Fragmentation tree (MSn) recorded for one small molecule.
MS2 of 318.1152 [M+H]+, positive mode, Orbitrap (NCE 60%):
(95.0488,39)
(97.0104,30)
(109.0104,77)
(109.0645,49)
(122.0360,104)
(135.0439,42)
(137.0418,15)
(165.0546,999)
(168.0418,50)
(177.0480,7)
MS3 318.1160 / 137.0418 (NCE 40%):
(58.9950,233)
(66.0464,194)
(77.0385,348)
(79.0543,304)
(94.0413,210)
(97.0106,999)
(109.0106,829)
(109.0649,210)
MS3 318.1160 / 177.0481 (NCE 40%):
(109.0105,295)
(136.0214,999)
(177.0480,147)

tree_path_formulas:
C17H20NO3S+, minus C9H11NO3 gives C8H9S+
FORMULA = C17H19NO3S
SMILES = COc1ccc(C(=O)NCC2(c3ccsc3)CC2)c(OC)c1
NAME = 2,4-dimethoxy-N-{[1-(thiophen-3-yl)cyclopropyl]methyl}benzamide
